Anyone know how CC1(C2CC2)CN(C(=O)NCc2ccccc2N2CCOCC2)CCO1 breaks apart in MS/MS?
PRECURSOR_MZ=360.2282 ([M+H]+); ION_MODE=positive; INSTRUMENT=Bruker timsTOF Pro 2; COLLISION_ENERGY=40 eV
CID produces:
219.113 6; 176.108 100; 168.103 9; 164.108 14; 148.113 13; 146.097 14; 120.081 4; 118.066 4; 100.076 4
